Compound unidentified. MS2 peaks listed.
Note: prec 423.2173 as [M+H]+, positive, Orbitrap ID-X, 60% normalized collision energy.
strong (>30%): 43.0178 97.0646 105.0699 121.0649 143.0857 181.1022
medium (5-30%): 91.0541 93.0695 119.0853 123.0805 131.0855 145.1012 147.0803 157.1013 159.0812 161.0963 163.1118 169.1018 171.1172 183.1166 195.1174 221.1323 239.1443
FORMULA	C23H31FO6
CLASS	Lipids and lipid-like molecules > Steroids and steroid derivatives > Pregnane steroids
GROUPS	ester; ketone; alcohol; steroid-type tetracycle
SMILES	CC(=O)OCC(=O)C1(O)CCC2C3CCC4=CC(=O)CCC4(C)C3(F)C(O)CC21C
NAME	Fludrocortisone acetate
